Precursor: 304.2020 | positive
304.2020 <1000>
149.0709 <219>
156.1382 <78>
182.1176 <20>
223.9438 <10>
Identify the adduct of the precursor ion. [M+H]+. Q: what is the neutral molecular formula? C17H25N3O2. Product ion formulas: 156.1382 C9H18NO+; 149.0709 C8H9N2O+. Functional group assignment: urea, pyridine, piperidine. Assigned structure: Cc1cncc(CNC(=O)N2CCCC3(CCOCC3)C2)c1. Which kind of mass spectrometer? Orbitrap ID-X. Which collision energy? 20% (normalized).
